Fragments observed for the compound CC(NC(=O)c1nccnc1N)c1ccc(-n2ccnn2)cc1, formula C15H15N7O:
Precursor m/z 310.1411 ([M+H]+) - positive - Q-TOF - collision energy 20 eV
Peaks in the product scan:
Ion m/z: 144.0814 172.0876 310.1418 104.0628 117.0707
Height: 1.00 0.42 0.38 0.10 0.03
CCS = 184.3
